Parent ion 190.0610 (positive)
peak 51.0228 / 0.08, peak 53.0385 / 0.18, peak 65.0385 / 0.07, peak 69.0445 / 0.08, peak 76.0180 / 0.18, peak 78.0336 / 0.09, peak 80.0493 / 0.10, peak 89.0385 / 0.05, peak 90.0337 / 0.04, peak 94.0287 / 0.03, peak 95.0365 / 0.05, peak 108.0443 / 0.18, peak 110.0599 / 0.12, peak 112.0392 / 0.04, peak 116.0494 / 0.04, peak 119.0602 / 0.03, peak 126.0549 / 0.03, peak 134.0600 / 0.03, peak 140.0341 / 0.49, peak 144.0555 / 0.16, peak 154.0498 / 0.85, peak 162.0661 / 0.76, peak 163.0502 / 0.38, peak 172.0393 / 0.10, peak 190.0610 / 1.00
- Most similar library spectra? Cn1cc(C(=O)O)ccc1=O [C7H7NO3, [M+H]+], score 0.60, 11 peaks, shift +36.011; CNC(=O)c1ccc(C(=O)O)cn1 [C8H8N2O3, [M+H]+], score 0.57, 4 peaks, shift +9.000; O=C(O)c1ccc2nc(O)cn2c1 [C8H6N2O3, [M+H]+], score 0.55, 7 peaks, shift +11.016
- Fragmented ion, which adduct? [M+H]+
- Empirical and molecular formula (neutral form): C9H7N3O2
- Fragment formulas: 162.0661 C8H8N3O+; 144.0555 C8H6N3+; 108.0443 C6H6NO+; 80.0493 C5H6N+; 76.0180 C5H2N+
- Which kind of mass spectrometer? Orbitrap ID-X, MSn scans merged into one pseudo-MS2
- Collision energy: stepped or merged NCE 20/30/40/45/60
